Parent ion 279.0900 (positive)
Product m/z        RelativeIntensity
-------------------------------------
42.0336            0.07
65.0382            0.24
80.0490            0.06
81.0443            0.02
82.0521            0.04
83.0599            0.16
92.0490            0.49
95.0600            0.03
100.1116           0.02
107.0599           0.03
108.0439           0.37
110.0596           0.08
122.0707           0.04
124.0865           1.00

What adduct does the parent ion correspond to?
[M+H]+
Empirical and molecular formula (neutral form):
C12H14N4O2S
What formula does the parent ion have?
C12H15N4O2S+
Which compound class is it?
Benzenesulfonamides
Annotated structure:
Cc1cc(NS(=O)(=O)c2ccc(N)cc2)nc(C)n1
Give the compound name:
Sulfisomidine
Which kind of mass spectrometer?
Orbitrap ID-X
CE:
NCE 60
